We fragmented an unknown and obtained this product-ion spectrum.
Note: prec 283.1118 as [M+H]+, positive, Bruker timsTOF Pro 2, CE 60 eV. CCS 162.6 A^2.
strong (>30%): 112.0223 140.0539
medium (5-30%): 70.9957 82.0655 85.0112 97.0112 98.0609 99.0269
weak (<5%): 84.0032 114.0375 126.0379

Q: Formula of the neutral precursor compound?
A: C13H18N2O3S
Q: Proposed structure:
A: Cc1nc(CCCC(=O)N2CCC(C(=O)O)C2)cs1
